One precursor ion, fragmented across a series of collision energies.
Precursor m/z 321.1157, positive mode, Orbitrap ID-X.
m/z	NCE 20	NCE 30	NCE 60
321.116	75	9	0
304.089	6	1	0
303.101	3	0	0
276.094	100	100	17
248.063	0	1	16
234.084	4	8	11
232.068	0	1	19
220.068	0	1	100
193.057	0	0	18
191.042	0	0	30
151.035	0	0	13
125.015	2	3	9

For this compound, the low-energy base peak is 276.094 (C14H12F2N3O+) and the high-energy base peak is 220.068 (C11H8F2N3+).
Precursor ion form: [M+H]+. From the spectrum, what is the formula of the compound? C15H14F2N4O2. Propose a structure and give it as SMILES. c1(-c2ccc(N3CCOC(C(N)=O)C3)nn2)c(F)cccc1F.
